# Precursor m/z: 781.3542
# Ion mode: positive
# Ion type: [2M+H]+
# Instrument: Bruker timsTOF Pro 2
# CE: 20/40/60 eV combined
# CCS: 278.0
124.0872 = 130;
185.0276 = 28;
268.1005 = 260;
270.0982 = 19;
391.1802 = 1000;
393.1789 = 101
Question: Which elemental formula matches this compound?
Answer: C19H26N4O3S
Question: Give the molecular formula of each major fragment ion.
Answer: 268.1005 C13H18NO3S+, 124.0872 C6H10N3+
Question: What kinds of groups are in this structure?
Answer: methoxy, sulfonamide, benzene ring, piperidine
Question: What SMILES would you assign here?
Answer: COc1ccc(C)cc1S(=O)(=O)N1CCCCC1c1nnc2n1CCCC2
